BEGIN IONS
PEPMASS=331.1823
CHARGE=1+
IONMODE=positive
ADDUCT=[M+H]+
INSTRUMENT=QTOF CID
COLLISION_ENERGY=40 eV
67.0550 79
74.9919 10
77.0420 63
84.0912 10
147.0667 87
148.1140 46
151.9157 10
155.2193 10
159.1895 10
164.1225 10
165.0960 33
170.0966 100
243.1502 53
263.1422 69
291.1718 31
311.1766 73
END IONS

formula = C16H24F2N2O3
rdbe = 5
smiles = C(C)(F)(F)C1(C(=O)N2CCC(C3CCC(C(N)=O)O3)CC2)CC1
